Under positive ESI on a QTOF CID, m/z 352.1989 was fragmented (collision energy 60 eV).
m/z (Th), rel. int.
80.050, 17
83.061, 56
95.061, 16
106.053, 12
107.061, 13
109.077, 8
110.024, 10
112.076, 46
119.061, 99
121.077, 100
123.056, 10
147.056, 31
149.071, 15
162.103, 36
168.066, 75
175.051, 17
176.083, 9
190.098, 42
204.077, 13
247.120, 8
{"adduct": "[M+H]+", "neutral_mass": "351.1907", "precursor_ion": "C16H26N5O4+", "formula": "C16H25N5O4", "rdbe": "7", "groups": "amide, lactam, methoxy, imidazole", "smiles": "COCCN1C(=O)CC(C(=O)NCC(=O)N(C)C)C1c1nccn1C"}
